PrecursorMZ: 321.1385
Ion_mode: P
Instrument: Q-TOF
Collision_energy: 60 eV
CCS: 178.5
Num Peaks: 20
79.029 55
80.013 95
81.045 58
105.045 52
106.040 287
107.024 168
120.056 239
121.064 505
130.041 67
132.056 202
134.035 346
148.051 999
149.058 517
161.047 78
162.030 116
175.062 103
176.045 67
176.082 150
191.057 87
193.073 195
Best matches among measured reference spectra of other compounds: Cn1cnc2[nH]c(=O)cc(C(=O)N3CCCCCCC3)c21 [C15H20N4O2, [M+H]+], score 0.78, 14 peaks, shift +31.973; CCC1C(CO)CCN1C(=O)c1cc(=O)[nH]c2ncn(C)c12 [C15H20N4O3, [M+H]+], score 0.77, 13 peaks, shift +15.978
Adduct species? [M+H]+
Candidate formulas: C10H23F2N2O5P (-0.1 ppm), C15H20N4O2S (+1.6 ppm), C20H17FN2O (-4.0 ppm), C14H24O6S (+5.8 ppm), C17H21ClN2O2 (+6.5 ppm); 47 CHNOPSFCl formulas within 10 ppm
Chemical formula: C15H20N4O2S
Assign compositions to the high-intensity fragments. 193.073 C8H9N4O2+; 175.062 C8H7N4O+; 162.030 C7H4N3O2+; 148.051 C7H6N3O+; 134.035 C6H4N3O+; 132.056 C7H6N3+; 120.056 C6H6N3+; 106.040 C5H4N3+
Connectivity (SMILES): c1c(C(=O)NC2CCCC2SCC)c2c(ncn2C)[nH]c1=O
